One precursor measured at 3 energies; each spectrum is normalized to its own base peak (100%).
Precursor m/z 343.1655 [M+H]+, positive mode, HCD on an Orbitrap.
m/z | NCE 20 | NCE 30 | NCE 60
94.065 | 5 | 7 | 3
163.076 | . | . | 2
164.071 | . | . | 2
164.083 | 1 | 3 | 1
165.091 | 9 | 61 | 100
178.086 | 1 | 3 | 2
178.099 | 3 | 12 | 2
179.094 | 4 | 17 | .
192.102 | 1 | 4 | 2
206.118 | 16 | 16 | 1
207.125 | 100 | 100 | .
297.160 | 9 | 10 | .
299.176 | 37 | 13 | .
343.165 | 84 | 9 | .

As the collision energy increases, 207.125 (C12H17NO2+) gives way to 165.091 (C10H13O2+) as the dominant ion.
1. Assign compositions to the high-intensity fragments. 299.176 C18H23N2O2+, 297.160 C18H21N2O2+, 207.125 C12H17NO2+, 206.118 C12H16NO2+, 179.094 C10H13NO2+, 178.099 C11H14O2+, 165.091 C10H13O2+
2. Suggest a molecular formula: C19H22N2O4
3. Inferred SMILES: COc1cc2c(cc1OC)CCN(C(C(=O)O)c1cccnc1)CC2
4. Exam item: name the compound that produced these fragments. 2-(7,8-dimethoxy-2,3,4,5-tetrahydro-1H-3-benzazepin-3-yl)-2-(pyridin-3-yl)acetic acid
